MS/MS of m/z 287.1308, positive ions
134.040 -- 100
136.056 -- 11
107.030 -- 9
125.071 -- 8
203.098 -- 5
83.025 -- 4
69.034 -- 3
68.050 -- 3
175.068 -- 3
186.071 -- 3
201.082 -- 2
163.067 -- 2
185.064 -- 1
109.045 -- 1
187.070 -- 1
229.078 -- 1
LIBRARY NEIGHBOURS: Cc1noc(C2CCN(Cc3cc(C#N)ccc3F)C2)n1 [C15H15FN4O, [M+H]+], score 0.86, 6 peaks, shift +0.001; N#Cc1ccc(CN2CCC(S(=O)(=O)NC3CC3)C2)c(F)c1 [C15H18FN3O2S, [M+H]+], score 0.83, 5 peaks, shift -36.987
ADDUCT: [M+H]+
FORMULA: C15H15FN4O
FRAGMENTS: 203.098 C12H12FN2+; 136.056 C8H7FN+; 134.040 C8H5FN+; 125.071 C6H9N2O+; 107.030 C7H4F+; 83.025 C3H3N2O+
GROUPS: tertiary amine; nitrile; benzene ring; pyrrolidine; aryl fluoride
SMILES: N#Cc1ccc(F)cc1CN1CCC(c2nc(C)no2)C1
INSTRUMENT: Bruker timsTOF Pro 2
COLLISION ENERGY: 40 eV
CCS: 165.2
